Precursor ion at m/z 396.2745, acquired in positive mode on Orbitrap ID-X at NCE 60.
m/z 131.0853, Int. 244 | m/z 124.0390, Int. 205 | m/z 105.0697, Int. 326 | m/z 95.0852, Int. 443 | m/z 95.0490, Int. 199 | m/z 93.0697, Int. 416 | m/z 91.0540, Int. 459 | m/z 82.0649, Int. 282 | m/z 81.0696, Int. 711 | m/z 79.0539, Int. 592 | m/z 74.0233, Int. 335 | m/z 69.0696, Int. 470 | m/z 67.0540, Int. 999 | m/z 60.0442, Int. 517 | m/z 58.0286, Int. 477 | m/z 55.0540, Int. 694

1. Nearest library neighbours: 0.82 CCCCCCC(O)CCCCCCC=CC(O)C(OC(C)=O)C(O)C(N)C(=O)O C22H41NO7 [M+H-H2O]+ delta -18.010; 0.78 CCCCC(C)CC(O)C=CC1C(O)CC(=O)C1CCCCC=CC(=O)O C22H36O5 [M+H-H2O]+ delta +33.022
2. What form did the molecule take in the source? [M+H-2H2O]+
3. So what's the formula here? C22H41NO7
4. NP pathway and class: Fatty acids / Sphingolipids
5. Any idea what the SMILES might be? C(O)(C=CCCCCCCC(O)CCCCCC)C(O)C(O)C(NC(C)=O)C(=O)O
6. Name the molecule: Sphingofungin D
7. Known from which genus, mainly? Aspergillus
